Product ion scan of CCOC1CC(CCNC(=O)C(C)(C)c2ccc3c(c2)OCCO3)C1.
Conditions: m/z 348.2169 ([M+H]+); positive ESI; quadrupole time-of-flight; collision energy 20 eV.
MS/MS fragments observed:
>30%:
177.092 302.176
5-30%:
234.113 348.217
